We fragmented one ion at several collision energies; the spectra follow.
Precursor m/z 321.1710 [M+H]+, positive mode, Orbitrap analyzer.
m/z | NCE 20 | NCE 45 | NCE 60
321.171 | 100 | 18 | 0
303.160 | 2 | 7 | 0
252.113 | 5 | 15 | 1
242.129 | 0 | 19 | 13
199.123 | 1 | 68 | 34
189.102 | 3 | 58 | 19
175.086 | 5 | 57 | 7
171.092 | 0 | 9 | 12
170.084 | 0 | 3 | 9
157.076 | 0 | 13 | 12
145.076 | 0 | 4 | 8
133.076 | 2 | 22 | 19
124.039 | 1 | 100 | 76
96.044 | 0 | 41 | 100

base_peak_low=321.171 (C19H21N4O+); base_peak_high=96.044 (C5H6NO+)
- What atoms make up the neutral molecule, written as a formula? C19H20N4O
- Tentative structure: Cn1c(C2CCCCN2C(=O)c2ccccn2)nc2ccccc21
